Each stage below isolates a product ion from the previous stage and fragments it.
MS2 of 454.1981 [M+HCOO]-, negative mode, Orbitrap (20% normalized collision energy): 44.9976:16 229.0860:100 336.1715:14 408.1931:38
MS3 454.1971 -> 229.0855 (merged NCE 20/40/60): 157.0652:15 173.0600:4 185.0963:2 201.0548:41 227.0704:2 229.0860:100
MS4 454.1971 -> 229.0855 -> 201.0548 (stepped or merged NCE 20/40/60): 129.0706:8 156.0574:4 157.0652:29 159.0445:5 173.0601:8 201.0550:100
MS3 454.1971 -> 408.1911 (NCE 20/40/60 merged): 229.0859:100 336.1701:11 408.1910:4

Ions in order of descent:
C24H28N3O6- -(CH2O2)-> C23H26N3O4-
1. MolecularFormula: C23H27N3O4
2. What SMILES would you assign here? Cc1c(OC(C)C(=O)NCCCn2ccnc2)ccc2c3c(c(=O)oc12)CCCC3
